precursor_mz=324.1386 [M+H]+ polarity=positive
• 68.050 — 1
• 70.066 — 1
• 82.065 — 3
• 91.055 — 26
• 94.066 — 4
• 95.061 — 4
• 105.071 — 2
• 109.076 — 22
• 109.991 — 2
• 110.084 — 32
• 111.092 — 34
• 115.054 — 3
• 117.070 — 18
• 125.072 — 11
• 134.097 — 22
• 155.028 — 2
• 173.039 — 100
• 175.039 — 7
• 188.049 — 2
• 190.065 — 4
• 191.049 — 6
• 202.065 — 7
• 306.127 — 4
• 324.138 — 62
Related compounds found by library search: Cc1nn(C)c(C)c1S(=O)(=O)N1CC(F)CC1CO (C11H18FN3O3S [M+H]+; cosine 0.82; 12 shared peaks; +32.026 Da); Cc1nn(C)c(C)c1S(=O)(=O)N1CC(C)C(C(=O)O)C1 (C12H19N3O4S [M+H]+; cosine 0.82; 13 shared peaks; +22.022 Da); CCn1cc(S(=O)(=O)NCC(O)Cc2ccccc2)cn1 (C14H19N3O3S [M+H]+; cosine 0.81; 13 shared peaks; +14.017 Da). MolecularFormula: C15H21N3O3S. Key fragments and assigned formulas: 134.097 C9H12N+, 111.092 C6H11N2+, 110.084 C6H10N2+, 109.076 C6H9N2+, 91.055 C7H7+. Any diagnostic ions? 91.055 = benzyl/tropylium. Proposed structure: Cc1nn(C)c(C)c1S(=O)(=O)NCC(O)Cc1ccccc1. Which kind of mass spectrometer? Bruker timsTOF Pro 2. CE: 20/40/60 eV combined. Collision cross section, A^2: 174.8.
